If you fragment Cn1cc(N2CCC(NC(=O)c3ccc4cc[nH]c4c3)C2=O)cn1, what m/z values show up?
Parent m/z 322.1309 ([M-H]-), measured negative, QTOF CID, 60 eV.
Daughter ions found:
30-100%:
115.043 [C8H5N-] 116.051 [C8H6N-]
5-30%:
114.035 [C8H4N-] 141.046 [C9H5N2-]
0-5%:
144.045 [C9H6NO-] 159.059
CCS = 187.2
